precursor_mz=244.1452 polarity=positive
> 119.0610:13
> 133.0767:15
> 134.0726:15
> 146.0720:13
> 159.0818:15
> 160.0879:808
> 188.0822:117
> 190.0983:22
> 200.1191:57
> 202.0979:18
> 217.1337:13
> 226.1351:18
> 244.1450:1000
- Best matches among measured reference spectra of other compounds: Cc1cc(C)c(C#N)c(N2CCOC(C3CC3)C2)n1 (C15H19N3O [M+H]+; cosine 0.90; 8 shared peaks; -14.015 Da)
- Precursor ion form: [M+H]+
- Based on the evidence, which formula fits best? C14H17N3O
- Composition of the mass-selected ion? C14H18N3O+
- Identify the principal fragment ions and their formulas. 200.1191 C12H14N3+; 188.0822 C10H10N3O+; 160.0879 C9H10N3+
- Proposed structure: Cc1ccnc(N2CCOC(C3CC3)C2)c1C#N
- Name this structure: 2-(2-cyclopropylmorpholin-4-yl)-4-methylpyridine-3-carbonitrile
- MS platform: Bruker timsTOF Pro 2
- Energy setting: 20 eV
- CCS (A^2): 158.2
